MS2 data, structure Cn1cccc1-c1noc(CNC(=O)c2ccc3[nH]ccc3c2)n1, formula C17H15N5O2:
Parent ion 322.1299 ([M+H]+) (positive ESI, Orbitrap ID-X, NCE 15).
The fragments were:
| m/z | rel. int. | ion |
|---|---|---|
| 122.0710 | 5 | C6H8N3+ |
| 144.0441 | 100 | C9H6NO+ |
| 173.0709 | 5 | C10H9N2O+ |
| 201.0659 | 76 |  |
